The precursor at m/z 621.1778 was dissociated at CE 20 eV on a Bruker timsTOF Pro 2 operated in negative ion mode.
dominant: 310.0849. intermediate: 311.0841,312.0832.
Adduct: [2M-H]-
Formula: C15H18ClNO4
